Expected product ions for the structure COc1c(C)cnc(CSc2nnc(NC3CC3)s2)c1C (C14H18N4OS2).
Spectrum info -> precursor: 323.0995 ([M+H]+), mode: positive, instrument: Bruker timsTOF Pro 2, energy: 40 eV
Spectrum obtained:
intense, over 30%:
182.064 [C9H12NOS+]
moderate, 5 to 30%:
120.082 [C8H10N+]; 136.077 [C8H10NO+]; 150.092 [C9H12NO+]; 166.033 [C8H8NOS+]; 142.044 [C5H8N3S+]; 93.071; 184.060
faint, up to 5%:
167.040
Ion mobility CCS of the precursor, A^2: 175.0
